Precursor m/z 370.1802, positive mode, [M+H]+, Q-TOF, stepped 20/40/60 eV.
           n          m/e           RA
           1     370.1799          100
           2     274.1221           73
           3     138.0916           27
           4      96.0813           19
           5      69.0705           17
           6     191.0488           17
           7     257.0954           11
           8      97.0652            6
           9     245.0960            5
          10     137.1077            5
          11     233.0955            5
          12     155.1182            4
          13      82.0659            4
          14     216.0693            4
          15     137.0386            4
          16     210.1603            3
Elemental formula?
C17H27N3O4S
Double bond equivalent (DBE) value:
6
Connectivity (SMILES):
O=C1CCC(NS(=O)(=O)C2CN(C(=O)C3CCCC3)C2)C2(CCC2)N1
Identify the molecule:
1-cyclopentanecarbonyl-N-{6-oxo-5-azaspiro[3.5]nonan-9-yl}azetidine-3-sulfonamide
